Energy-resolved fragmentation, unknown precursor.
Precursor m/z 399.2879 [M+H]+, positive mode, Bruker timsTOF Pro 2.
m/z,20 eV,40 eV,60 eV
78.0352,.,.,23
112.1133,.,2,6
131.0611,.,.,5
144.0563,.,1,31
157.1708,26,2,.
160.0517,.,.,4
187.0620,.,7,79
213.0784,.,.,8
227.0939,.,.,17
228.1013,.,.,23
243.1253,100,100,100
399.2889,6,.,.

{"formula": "C22H34N6O", "smiles": "CN(C)CCN(C(=O)Nc1cc(C(C)(C)C)nn1-c1ccccn1)C1CCCC1"}
